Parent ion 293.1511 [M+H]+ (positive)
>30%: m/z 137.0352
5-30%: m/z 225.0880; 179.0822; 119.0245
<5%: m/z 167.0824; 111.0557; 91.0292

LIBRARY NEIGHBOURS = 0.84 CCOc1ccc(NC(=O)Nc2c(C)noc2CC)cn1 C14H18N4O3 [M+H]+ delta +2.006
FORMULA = C15H20N2O4
FRAGMENTS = 225.0880 C10H13N2O4+; 179.0822 C9H11N2O2+; 137.0352 C6H5N2O2+; 119.0245 C6H3N2O+; 111.0557 C5H7N2O+
SMILES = O=C(Nc1ccc(OC2CCCC2)nc1)C1(O)CCOC1
INSTRUMENT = Bruker timsTOF Pro 2
COLLISION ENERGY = 40 eV
CCS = 175.6
